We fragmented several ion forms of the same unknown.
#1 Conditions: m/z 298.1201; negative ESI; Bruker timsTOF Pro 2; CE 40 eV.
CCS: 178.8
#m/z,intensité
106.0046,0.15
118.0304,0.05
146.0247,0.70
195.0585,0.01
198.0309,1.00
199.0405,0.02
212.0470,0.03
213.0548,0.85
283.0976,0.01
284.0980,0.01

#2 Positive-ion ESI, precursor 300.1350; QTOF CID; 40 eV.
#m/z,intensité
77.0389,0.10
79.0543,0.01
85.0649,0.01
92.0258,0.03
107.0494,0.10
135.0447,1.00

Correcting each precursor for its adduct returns 299.1274 from 298.1201 as [M-H]-; 299.1277 from 300.1350 as [M+H]+.
{"formula": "C16H17N3O3", "fragments": "from the [M+H]+ precursor, 107.0494 C7H7O+, 92.0258 C4H2N3+, 77.0389 C6H5+", "smiles": "COc1ccc(-c2nc(C#N)c(NCC3CCCO3)o2)cc1", "name": "2-(4-methoxyphenyl)-5-{[(oxolan-2-yl)methyl]amino}-1,3-oxazole-4-carbonitrile"}
